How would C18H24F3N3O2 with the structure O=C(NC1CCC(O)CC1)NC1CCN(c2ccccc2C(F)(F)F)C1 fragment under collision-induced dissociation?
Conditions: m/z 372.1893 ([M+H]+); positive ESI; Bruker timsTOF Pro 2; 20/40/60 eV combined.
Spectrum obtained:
mz,intensity,formula
81.0706,4,C6H9+
131.0618,4,
145.0273,11,
154.0584,12,
171.0929,10,
172.0389,24,
174.0657,8,
191.0993,7,
194.0788,19,
211.1053,8,
214.0851,100,
231.1110,48,C11H14F3N2+
257.0905,33,C12H12F3N2O+
332.1779,5,C18H23FN3O2+
352.1840,5,C18H24F2N3O2+
372.1897,79,C18H25F3N3O2+
